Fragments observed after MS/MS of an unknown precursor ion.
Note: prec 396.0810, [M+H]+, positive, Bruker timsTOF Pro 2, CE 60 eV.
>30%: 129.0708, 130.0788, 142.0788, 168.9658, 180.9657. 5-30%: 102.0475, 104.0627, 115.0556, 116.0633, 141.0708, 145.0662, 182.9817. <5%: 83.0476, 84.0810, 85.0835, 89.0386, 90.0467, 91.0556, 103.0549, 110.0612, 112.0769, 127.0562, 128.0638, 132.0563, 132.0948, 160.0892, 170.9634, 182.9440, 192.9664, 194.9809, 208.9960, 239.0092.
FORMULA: C18H22BrNO4
SMILES: O=C(O)C1CCN(C(=O)C2(c3cccc(Br)c3)CCOCC2)CC1
